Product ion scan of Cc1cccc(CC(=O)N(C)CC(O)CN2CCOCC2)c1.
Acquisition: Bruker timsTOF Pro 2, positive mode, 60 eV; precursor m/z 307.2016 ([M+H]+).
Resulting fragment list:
Abundant (>30%) | 105.070
Less abundant (5-30%) | 126.092, 103.055, 100.076, 79.055, 77.039
Low abundance (<5%) | 144.102, 98.097, 88.076, 70.066
Ion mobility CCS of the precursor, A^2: 168.7
